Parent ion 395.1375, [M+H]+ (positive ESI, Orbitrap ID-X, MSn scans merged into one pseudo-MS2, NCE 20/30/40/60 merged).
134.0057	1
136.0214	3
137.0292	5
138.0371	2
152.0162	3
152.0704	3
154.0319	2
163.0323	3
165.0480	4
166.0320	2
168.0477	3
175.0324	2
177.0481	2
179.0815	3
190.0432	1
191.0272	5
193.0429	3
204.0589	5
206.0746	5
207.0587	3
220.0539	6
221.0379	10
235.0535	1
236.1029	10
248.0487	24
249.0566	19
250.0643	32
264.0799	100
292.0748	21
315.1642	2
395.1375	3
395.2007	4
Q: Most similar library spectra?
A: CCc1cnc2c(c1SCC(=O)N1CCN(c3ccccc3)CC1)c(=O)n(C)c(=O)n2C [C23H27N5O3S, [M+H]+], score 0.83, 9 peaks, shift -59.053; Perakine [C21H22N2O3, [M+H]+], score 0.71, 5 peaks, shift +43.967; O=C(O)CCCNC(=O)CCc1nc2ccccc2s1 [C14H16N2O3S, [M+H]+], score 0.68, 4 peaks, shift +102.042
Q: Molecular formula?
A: C17H22N4O5S
Q: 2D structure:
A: CCOC(=O)CNC(=O)CSc1c(CC)cnc2c1c(=O)n(C)c(=O)n2C
